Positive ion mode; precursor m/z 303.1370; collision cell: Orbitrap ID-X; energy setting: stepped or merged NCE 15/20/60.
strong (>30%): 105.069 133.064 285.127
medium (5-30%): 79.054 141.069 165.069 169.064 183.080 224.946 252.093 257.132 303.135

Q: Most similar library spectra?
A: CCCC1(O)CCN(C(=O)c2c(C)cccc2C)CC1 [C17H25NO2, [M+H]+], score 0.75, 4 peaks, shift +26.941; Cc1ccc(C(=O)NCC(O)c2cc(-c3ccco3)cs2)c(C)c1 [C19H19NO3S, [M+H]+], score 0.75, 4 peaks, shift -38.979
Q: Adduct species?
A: [M+H]+
Q: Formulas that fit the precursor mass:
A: C11H24FO6P (+0.9 ppm), C13H22N2O4S (-1.0 ppm), C10H20F2N2O6 (+2.6 ppm), C21H18O2 (-3.2 ppm), C19H17F3 (+4.9 ppm); 20 CHNOPSFCl formulas within 5 ppm
Q: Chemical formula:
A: C21H18O2
Q: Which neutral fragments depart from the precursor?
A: H2O (water) to 285.127
Q: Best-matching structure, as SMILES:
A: Cc1ccc(C(=O)COc2ccccc2-c2ccccc2)cc1
Q: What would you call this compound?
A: 1-(4-methylphenyl)-2-(2-phenylphenoxy)ethanone
